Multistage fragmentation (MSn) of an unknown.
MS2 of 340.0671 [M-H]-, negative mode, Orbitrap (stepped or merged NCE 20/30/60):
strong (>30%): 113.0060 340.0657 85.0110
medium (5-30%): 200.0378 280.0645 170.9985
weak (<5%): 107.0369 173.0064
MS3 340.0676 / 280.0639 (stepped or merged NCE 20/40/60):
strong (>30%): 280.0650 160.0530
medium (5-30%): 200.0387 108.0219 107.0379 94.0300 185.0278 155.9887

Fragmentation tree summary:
C15H18NO4S2-, minus C2H4S gives C13H14NO4S-
State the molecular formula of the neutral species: C15H19NO4S2. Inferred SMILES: CCOc1ccc(S(=O)(=O)NCCSCc2ccco2)cc1. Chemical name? 4-Ethoxy-N-[2-(furan-2-ylmethylsulfanyl)-ethyl]-benzenesulfonamide.
